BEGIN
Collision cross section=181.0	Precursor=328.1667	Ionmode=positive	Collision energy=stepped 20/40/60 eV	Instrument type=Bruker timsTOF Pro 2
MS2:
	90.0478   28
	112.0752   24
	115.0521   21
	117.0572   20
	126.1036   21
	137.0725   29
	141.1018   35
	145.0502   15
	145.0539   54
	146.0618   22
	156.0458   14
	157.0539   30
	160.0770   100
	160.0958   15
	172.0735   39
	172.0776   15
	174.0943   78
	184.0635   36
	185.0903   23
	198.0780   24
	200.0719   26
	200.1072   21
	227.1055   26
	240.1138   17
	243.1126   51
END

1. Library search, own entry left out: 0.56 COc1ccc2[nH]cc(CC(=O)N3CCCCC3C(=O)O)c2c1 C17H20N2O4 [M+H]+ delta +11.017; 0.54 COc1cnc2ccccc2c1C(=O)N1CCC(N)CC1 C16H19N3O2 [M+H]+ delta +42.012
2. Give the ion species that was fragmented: [M+H]+
3. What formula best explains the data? C18H21N3O3
4. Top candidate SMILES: COc1ccc2[nH]cc(CC(=O)N3CCN(C(=O)C4CC4)C3)c2c1
